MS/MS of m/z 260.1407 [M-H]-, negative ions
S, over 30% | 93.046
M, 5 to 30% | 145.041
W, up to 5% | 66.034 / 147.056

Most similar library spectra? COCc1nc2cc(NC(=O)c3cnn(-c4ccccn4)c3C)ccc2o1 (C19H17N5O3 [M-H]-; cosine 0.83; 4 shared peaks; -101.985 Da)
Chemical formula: C14H19N3O2
Which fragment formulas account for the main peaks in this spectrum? 145.041 C8H5N2O-, 93.046 C5H5N2-
Groups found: amide, lactam, pyridine
Can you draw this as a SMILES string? c1cnccc1NC(=O)C1CC(=O)N(CC(C)C)C1
MS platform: Bruker timsTOF Pro 2
Which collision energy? 60 eV
CCS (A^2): 167.1
